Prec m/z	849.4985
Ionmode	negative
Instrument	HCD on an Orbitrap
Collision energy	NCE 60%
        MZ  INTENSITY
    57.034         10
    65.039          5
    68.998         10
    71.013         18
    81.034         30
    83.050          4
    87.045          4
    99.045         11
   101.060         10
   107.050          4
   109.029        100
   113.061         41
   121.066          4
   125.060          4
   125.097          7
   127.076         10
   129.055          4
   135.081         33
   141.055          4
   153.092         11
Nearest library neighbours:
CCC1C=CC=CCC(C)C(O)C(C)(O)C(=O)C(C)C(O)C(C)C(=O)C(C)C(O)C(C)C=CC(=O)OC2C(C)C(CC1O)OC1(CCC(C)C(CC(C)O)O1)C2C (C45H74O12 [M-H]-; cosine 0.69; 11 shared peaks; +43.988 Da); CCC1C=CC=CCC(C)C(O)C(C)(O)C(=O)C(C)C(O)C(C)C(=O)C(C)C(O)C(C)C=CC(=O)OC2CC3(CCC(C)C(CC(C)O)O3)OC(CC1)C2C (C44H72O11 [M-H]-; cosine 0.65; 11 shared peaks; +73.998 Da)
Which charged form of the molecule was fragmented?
[M+HCOO]-
How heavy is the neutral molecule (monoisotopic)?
804.5024
So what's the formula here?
C45H72O12
Which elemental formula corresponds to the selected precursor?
C46H73O14-
Assign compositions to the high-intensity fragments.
135.081 C9H11O-; 113.061 C6H9O2-; 109.029 C6H5O2-; 81.034 C5H5O-; 71.013 C3H3O2-
Identify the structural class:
Macrolides and analogues
Classify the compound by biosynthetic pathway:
Polyketides; Macrolides
Which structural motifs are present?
lactone, ketone, alcohol
Structure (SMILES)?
OC1C(C)CC=CC=CC(CC)CCC2OC3(OC(CC(C)O)C(C)CC3=O)C(C)C(OC(=O)C=CC(C)C(O)C(C)C(=O)C(C)C(O)C(C)C(=O)C1(C)O)C2C
Which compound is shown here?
Oligomycin B
Best-documented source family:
Streptomycetaceae
